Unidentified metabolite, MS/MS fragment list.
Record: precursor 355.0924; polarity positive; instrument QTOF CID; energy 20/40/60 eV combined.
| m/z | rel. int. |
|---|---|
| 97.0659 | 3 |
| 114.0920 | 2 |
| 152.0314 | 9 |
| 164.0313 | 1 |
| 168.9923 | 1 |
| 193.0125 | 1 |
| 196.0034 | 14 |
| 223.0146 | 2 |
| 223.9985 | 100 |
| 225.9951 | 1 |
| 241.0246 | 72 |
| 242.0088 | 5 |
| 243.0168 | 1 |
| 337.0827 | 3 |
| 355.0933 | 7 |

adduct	[M+H]+
formula	C16H16F2N2O3S
smiles	c1(F)cccc(F)c1-c1nc(C(=O)NC2(CO)CCOCC2)cs1
name	2-(2,6-difluorophenyl)-N-[4-(hydroxymethyl)oxan-4-yl]-1,3-thiazole-4-carboxamide
